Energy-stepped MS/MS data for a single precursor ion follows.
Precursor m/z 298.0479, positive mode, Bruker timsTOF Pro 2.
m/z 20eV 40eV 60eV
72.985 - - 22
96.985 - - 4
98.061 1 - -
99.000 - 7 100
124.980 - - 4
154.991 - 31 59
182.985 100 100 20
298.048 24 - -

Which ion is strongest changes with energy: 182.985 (C8H4ClO3+) at the low end, 99.000 (C5H4Cl+) at the high end.
Q: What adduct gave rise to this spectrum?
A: [M+H]+
Q: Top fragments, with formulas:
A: 182.985 C8H4ClO3+, 154.991 C7H4ClO2+, 99.000 C5H4Cl+
Q: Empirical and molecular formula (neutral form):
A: C13H12ClNO5
Q: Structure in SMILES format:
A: O=C(O)C1CCN(C(=O)c2cc(Cl)c3c(c2)OCO3)C1
